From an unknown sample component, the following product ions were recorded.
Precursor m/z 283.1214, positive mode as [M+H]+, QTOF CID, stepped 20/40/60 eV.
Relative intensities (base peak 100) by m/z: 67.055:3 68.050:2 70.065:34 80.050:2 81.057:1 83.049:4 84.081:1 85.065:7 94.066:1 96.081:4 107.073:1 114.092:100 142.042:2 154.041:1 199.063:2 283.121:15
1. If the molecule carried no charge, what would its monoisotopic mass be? 282.1135
2. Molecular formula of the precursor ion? C14H20ClN2O2+
3. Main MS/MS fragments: 114.092 C6H12NO+, 96.081 C6H10N+, 85.065 C5H9O+, 83.049 C5H7O+, 70.065 C4H8N+
4. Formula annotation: C14H19ClN2O2
5. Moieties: amide, secondary amine, benzene ring, aryl chloride
6. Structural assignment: Cc1ccc(Cl)cc1NC(=O)CNCC1CCCO1
